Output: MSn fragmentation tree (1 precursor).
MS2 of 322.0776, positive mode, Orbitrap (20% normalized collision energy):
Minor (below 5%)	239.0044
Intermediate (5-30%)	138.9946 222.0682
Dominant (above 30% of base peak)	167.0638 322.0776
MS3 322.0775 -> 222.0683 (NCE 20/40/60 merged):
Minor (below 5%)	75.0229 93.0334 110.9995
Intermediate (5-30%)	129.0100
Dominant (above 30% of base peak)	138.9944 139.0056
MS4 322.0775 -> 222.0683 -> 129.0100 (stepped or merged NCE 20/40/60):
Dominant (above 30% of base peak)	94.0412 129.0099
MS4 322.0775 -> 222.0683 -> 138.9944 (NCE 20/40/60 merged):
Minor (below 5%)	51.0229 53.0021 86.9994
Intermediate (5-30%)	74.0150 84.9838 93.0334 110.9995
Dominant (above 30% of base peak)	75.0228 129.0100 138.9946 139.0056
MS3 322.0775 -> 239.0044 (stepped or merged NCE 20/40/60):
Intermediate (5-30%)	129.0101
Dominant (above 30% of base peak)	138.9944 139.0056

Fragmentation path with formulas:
C15H17ClN3OS+ -(C3H4N2S)-> C12H13ClNO+ -(C5H9N)-> C7H4ClO+
Q: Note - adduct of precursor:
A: [M+H]+
Q: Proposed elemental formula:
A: C15H16ClN3OS
Q: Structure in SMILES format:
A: Cc1nnc(C2CCCN(C(=O)c3ccc(Cl)cc3)C2)s1
